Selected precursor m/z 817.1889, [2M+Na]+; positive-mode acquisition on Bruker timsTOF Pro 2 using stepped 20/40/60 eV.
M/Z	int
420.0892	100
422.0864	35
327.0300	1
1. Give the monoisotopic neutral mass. 397.0993
2. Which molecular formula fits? C21H17ClFN3O2
